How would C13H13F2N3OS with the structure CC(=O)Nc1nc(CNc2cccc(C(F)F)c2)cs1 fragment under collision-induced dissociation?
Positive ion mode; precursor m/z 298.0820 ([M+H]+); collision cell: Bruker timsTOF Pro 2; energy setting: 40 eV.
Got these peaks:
216.060: 3
189.049: 16
180.063: 3
155.028: 17
145.077: 6
113.017: 100
86.006: 3
Collision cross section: 163.6
